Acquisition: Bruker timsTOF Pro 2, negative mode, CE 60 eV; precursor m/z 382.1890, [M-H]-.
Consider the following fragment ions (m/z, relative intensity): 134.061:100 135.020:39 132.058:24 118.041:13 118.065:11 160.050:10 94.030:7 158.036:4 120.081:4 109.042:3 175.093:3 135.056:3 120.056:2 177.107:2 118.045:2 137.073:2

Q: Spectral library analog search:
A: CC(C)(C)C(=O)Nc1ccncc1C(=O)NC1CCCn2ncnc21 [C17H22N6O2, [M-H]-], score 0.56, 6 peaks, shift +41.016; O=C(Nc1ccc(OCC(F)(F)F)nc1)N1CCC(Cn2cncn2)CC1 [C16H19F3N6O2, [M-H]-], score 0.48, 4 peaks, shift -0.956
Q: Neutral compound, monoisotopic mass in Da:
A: 383.1957
Q: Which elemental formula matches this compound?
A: C20H25N5O3
Q: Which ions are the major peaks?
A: 134.061 C8H8NO-, 132.058 C7H6N3-, 118.041 C6H4N3-
Q: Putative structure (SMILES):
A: CNC(=O)c1ccc(CN(C)C(=O)Nc2cccnc2N2CCOCC2)cc1
Q: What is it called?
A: N-methyl-4-{[methyl({[2-(morpholin-4-yl)pyridin-3-yl]carbamoyl})amino]methyl}benzamide
